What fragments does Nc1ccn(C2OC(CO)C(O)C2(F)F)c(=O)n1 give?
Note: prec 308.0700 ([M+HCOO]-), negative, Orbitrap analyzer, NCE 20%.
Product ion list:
44.998 264
110.035 999
129.026 110
149.035 102
219.058 487
222.051 131
242.057 133
262.064 744
